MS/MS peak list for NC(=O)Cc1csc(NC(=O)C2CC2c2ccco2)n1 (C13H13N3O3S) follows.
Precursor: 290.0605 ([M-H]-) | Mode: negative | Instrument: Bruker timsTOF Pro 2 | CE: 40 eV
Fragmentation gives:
peaks = [(107.0506, 11), (113.0179, 5), (133.0295, 5), (139.0222, 2), (167.0172, 5), (175.0515, 100), (247.0551, 8)]
CCS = 172.1
